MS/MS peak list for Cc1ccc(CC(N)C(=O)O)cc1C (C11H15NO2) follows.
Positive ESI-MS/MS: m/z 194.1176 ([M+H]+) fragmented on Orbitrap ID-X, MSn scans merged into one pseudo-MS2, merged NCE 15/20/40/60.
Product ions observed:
91.0541 38
107.0854 19
131.0855 44
133.0885 28
148.1120 100
159.0804 31
177.0911 27
194.1177 17
